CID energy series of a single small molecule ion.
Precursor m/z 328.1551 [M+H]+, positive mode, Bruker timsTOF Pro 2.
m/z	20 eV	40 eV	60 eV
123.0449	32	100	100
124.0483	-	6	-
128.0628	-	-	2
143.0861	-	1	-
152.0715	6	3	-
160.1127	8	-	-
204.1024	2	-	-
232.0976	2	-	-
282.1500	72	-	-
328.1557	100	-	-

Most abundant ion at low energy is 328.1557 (C19H22NO4+); at high energy it is 123.0449 (C7H7O2+).
Q: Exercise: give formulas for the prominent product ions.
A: 282.1500 C18H20NO2+, 123.0449 C7H7O2+
Q: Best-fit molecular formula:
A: C19H21NO4
Q: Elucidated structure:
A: C1CC(C(=O)O)(c2ccccc2)CCN1C(=O)c1cc(C)c(C)o1
